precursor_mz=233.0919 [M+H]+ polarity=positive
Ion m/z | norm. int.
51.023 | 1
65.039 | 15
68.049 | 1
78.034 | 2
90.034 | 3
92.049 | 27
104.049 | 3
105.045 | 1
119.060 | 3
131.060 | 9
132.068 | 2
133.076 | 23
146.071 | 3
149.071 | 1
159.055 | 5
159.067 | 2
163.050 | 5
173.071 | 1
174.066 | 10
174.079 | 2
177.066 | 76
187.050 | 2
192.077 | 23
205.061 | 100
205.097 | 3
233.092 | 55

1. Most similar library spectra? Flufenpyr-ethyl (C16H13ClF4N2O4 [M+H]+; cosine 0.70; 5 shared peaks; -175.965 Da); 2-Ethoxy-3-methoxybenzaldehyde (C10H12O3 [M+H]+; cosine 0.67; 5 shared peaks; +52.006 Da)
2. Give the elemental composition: C12H12N2O3
3. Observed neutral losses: C2H4 (ethylene) to 205.061
4. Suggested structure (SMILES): CCn1c(=O)c(C)nc2cc(C(=O)O)ccc21
5. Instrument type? Orbitrap ID-X, MSn scans merged into one pseudo-MS2
6. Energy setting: NCE 20/40/45/60 merged
